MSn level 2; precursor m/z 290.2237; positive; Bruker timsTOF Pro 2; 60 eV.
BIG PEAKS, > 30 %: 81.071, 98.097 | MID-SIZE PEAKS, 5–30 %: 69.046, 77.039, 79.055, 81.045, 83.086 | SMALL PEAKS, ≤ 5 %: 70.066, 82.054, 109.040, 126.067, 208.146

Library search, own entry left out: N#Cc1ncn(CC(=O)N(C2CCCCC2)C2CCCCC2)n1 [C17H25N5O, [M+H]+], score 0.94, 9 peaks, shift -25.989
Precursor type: [M+H]+
Deduce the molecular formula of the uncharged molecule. C17H27N3O
Composition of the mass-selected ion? C17H28N3O+
Which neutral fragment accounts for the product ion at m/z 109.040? C12H23N
Q: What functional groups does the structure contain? amide, imidazole
Q: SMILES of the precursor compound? O=C(Cn1ccnc1)N(C1CCCCC1)C1CCCCC1
